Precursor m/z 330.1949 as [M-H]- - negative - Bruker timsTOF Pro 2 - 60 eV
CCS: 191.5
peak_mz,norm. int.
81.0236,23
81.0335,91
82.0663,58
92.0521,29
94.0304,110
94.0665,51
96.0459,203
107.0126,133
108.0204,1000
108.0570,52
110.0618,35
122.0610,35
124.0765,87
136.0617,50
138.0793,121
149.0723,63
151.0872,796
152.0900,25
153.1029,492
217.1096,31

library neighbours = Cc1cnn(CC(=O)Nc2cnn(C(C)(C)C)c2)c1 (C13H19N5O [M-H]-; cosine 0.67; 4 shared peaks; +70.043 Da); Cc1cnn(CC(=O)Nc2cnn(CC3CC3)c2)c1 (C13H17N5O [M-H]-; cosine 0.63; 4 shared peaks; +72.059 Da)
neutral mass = 331.2008
formula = C17H25N5O2
fragments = 153.1029 C8H13N2O-, 151.0872 C8H11N2O-, 149.0723 C8H9N2O-, 124.0765 C7H10NO-, 108.0204 C4H2N3O-, 96.0459 C5H6NO-, 94.0304 C5H4NO-, 81.0335 C5H5O-
smiles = CC(C1CC1)n1cc(NC(=O)N2CCCC3C(=O)N(C)CC32)cn1
